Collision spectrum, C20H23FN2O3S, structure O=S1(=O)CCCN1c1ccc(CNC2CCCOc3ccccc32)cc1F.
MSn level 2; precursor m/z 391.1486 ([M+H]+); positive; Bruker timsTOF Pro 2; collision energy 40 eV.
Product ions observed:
Small peaks [0-5%]: 132.058	136.056 [C8H7FN+]	153.083 [C8H10FN2+]	164.088 [C10H11FN+]
Mid-size peaks [5-30%]: 91.055	107.050	119.086	228.050 [C10H11FNO2S+]
Big peaks [30-100%]: 147.081
